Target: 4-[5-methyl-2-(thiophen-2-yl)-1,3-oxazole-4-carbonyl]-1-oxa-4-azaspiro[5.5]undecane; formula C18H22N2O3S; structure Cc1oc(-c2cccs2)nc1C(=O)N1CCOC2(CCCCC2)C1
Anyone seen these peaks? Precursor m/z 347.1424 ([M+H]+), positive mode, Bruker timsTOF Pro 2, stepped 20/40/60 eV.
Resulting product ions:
**intense [30-100%]** 192.0119 [C9H6NO2S+] / 253.0648 [C11H13N2O3S+] / 122.0061 [C6H4NS+] / 235.0541 [C11H11N2O2S+] / 347.1433 [C18H23N2O3S+]
**moderate [5-30%]** 95.0857 [C7H11+] / 164.0168 [C8H6NOS+] / 150.0011 [C7H4NOS+]
Ion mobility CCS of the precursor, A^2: 183.8
